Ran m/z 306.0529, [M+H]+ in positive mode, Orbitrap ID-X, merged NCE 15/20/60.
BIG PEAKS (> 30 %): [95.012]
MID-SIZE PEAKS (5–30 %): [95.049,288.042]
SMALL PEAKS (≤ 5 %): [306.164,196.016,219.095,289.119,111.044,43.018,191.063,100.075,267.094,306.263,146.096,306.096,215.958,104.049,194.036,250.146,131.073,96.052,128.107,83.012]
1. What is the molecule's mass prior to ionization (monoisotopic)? 305.0455
2. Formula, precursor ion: C15H13ClNO4+
3. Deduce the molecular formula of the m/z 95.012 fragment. C5H3O2+
4. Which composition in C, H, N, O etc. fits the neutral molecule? C15H12ClNO4
5. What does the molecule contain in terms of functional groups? lactam, ketone, alcohol, benzene ring, furan, aryl chloride
6. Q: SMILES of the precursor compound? Cc1ccc(Cl)c2c1NC(=O)C2(O)CC(=O)c1ccco1
